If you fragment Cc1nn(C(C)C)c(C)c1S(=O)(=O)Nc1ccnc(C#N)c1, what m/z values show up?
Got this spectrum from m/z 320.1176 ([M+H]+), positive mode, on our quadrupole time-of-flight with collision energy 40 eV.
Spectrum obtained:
{"masses": [95.060, 97.076, 111.055, 118.040, 159.023, 182.002, 201.069],
 "heights": [3, 6, 6, 5, 100, 3, 15],
 "label": ["C5H7N2+", "C5H9N2+", "", "C6H4N3+", "", "C6H4N3O2S+", "C8H13N2O2S+"]}
Ion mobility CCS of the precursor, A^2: 181.0
